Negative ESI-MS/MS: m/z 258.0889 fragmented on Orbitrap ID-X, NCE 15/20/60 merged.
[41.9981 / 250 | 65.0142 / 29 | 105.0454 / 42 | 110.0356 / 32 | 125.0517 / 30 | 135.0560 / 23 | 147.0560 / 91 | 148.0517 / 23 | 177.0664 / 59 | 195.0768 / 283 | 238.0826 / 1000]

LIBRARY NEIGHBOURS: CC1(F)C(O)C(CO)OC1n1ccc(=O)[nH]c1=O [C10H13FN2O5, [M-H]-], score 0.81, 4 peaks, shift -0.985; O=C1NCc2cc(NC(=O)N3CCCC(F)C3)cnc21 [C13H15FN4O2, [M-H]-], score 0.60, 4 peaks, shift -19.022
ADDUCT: [M-H]-
CANDIDATE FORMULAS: C10H14FN3O4 (-2.5 ppm), C10H20ClF2NS (-4.4 ppm), C9H17F3NO2P (+4.9 ppm); 10 CHNOPSFCl formulas within 5 ppm
FORMULA: C10H14FN3O4
FRAGMENTS: 238.0826 C10H12N3O4-, 195.0768 C9H11N2O3-, 177.0664 C9H9N2O2-, 125.0517 C6H6FN2-, 110.0356 C4H4N3O-, 41.9981 CNO-
SMILES: CC1(F)C(O)C(CO)OC1n1ccc(N)nc1=O
